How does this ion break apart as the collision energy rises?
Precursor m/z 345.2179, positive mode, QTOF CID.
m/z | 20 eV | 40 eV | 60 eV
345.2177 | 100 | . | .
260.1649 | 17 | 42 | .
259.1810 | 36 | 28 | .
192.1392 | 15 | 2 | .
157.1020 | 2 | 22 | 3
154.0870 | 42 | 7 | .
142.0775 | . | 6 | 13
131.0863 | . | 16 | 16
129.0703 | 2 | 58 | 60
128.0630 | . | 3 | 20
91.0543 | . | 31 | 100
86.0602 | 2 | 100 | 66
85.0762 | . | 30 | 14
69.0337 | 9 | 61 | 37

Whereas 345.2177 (C20H29N2O3+) is the most intense fragment under gentle conditions, 91.0543 (C7H7+) prevails under harsh ones.
ADDUCT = [M+H]+
FORMULA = C20H28N2O3
SMILES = O=C(CCCNC(=O)C1CC1)NCC1(c2ccccc2)CCOCC1
